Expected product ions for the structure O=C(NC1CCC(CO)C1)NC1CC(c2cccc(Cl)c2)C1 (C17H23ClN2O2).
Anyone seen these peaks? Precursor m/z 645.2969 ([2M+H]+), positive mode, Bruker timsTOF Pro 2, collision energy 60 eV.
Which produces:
- faint, 0-5%: 98.097 [C6H12N+], 130.078 [C10H10+]
- moderate, 5-30%: 81.071 [C6H9+], 165.047 [C10H10Cl+], 225.079 [C11H14ClN2O+], 323.152 [C17H24ClN2O2+]
- intense, 30-100%: 116.108 [C6H14NO+]
Collision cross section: 264.6
